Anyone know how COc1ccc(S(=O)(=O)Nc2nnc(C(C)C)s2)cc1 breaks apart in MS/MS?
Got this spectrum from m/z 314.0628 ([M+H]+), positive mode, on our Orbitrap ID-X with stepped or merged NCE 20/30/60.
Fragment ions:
**w, 0-5%** 214.0358; 206.0054; 143.0510; 107.0488; 87.0259; 53.0383
**m, 5-30%** 135.0550; 125.0593; 123.0438; 105.0443; 92.0253; 79.0538; 77.0382
**s, 30-100%** 314.0631; 171.0110; 95.0487
